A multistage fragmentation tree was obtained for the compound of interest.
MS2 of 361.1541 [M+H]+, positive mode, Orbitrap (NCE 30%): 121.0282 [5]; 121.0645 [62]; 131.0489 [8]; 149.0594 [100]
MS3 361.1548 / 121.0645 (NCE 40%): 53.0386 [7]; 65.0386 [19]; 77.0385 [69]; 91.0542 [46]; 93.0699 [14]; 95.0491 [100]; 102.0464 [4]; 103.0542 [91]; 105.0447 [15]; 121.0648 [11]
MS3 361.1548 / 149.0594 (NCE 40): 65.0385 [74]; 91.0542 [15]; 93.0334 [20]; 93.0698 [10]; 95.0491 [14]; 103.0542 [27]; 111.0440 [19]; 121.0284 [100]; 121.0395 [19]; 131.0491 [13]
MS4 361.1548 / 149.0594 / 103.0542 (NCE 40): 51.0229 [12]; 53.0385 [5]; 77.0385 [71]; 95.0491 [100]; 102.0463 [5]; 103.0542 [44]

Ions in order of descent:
C22H21N2O3+, minus C14H12N2O2 gives C8H9O+
C22H21N2O3+, minus C13H12N2O gives C9H9O2+, minus CH2O2 gives C8H7+
1. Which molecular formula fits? C22H20N2O3
2. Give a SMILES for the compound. CCOc1ccccc1C(=O)Nc1cccc(NC(=O)c2ccccc2)c1
